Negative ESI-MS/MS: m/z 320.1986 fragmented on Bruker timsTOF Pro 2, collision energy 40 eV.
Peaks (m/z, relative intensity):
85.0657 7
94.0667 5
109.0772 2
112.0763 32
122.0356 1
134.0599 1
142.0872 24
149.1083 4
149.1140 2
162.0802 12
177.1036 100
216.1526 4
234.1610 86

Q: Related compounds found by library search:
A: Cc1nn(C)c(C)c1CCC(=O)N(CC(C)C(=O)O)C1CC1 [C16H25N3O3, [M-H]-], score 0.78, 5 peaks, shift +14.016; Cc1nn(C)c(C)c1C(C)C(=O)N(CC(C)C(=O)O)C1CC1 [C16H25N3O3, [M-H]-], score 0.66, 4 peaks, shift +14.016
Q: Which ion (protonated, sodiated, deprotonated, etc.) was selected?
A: [M-H]-
Q: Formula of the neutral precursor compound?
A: C17H27N3O3
Q: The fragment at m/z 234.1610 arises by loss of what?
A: C4H6O2
Q: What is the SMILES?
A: Cc1nn(C)c(C)c1CC(C)C(=O)N(CC(C)C(=O)O)C1CC1
